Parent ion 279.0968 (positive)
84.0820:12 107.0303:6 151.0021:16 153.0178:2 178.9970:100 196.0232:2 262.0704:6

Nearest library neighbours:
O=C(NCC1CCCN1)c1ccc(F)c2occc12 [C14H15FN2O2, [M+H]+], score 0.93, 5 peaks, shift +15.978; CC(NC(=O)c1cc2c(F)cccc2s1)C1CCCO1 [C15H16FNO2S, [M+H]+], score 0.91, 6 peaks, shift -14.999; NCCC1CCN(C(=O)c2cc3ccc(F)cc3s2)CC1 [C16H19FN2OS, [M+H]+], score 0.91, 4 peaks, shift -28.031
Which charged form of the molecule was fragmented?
[M+H]+
What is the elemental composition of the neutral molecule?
C14H15FN2OS
Peak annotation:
262.0704 C14H13FNOS+, 178.9970 C9H4FOS+, 151.0021 C8H4FS+, 84.0820 C5H10N+
Rings/DBs:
8
Library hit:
1-[1-(5-fluoro-1-benzothiophene-2-carbonyl)pyrrolidin-2-yl]methanamine
Structure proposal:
NCC1CCCN1C(=O)c1cc2cc(F)ccc2s1
MS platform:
Bruker timsTOF Pro 2
CE:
40 eV
CCS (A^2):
166.8
